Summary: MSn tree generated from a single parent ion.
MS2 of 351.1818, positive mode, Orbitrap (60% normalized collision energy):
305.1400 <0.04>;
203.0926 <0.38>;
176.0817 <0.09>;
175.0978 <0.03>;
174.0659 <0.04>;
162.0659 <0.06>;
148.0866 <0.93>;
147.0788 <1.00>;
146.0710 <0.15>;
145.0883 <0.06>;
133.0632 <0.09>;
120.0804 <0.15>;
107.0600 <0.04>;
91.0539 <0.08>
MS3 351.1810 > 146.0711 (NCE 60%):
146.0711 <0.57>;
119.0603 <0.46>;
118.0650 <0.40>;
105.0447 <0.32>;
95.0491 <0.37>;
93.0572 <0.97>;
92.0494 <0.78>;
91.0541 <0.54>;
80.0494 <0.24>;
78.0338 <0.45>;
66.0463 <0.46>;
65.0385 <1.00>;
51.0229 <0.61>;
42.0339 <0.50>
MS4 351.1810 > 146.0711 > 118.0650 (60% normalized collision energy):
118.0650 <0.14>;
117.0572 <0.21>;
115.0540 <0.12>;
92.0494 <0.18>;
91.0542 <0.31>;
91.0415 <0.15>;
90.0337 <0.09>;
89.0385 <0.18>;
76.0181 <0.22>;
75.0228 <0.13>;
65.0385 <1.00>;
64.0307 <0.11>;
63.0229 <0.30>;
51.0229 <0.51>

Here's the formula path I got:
C20H23N4O2+ -(C12H15NO2)-> C8H8N3+ -(N2)-> C8H8N+
Fragmented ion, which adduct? [M+H]+
Q: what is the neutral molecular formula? C20H22N4O2
Proposed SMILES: Cc1cc(C(=O)N2CCC(CO)(c3ccccc3)C2)c2c(C)[nH]nc2n1
